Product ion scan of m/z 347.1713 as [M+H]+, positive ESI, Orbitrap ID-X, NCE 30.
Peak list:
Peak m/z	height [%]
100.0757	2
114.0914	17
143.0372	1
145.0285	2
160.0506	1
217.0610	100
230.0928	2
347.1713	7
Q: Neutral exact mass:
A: 346.1641
Q: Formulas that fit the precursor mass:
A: C17H22N4O4 (-0.2 ppm), C9H24ClFN8O3 (-1.1 ppm), C13H26F3N2O3P (+2.0 ppm), C10H19FN10O3 (+4.2 ppm); 30 CHNOPSFCl formulas within 5 ppm
Q: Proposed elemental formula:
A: C17H22N4O4
Q: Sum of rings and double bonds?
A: 9
Q: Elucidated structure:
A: c1(C(=O)NCC2CN(C)CCO2)ccc2c(c1)[nH]c(=O)c(=O)n2CC
